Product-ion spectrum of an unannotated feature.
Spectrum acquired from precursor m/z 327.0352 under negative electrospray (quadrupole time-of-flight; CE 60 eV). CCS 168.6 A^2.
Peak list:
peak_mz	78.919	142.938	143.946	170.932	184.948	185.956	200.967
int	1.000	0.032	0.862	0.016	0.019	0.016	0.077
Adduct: [M-H]-
Annotation, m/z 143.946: C4H3BrN-
Neutral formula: C13H17BrN2O3
Which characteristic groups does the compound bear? carboxylic acid, amide, aryl bromide
Q: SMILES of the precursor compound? CC(C)n1cc(Br)cc1C(=O)N(CC(=O)O)C1CC1
State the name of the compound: 2-{1-[4-bromo-1-(propan-2-yl)-1H-pyrrol-2-yl]-N-cyclopropylformamido}acetic acid
